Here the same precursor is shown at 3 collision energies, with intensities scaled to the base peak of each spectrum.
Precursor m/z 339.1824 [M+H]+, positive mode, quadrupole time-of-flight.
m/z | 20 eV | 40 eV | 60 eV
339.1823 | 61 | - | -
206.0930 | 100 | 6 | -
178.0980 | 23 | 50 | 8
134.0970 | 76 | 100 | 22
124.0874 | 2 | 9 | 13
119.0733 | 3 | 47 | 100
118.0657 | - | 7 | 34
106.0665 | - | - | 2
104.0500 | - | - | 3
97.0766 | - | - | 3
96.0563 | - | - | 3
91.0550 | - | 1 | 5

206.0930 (C10H12N3O2+) dominates at low energy and 119.0733 (C8H9N+) at high energy.
Empirical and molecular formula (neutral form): C19H22N4O2. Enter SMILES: C1CCc2n[nH]cc2N1C(=O)C1CC(=O)N(c2ccccc2CC)C1.
